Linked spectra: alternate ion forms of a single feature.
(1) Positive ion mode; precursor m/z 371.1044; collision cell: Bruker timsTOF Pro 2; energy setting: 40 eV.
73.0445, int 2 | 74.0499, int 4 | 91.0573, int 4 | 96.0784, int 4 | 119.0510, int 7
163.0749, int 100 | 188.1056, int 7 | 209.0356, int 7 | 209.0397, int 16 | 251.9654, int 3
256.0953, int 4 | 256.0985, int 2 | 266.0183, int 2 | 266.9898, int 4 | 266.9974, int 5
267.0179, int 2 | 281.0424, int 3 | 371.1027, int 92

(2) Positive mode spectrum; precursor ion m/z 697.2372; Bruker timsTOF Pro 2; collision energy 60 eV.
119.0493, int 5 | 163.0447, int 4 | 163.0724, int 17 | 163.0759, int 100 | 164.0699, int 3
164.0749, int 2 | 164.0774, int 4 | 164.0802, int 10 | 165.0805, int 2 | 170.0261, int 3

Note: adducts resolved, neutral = 348.1152 from 371.1044 as [M+Na]+, 348.1150 from 697.2372 as [2M+H]+.
Elemental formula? C17H20N2O4S
Top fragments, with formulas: from the [2M+H]+ precursor, 163.0759 C10H11O2+, 119.0493 C8H7O+
Annotation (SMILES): Cc1csc(=O)n1CCC(=O)NC(C)c1ccc2c(c1)OCCO2
